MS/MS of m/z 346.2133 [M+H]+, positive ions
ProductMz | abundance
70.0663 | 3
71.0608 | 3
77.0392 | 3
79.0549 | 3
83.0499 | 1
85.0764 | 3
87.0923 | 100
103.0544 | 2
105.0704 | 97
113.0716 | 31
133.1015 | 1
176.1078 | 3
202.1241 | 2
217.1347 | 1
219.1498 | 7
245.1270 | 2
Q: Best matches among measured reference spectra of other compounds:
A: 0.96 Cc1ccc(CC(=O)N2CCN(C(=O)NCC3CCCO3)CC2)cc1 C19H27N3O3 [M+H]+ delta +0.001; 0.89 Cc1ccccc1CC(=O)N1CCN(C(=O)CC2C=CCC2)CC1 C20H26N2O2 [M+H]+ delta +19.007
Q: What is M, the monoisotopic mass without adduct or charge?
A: 345.2052
Q: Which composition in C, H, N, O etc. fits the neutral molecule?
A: C19H27N3O3
Q: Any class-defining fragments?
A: 77.0392 = phenyl
Q: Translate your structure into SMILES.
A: C1(CNC(=O)N2CCN(C(=O)Cc3ccccc3C)CC2)CCCO1
Q: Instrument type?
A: Bruker timsTOF Pro 2
Q: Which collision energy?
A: 40 eV
Q: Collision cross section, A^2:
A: 183.6
